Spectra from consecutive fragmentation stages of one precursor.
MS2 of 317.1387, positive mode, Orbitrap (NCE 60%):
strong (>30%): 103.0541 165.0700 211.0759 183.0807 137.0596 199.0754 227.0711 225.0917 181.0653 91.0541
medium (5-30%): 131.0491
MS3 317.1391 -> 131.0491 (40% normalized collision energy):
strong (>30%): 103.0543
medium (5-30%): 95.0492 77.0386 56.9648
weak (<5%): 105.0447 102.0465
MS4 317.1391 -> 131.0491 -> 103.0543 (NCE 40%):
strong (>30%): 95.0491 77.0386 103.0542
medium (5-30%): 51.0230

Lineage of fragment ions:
C18H21O5+ -(C9H14O4)-> C9H7O+ -(CO)-> C8H7+
Precursor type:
[M+H]+
What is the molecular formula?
C18H20O5
Metabolite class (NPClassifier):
Shikimates and Phenylpropanoids; Stilbenoids
Connectivity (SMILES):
COc1ccc(C=Cc2cc(OC)c(OC)c(OC)c2)cc1O
Name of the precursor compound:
Combretastatin A4
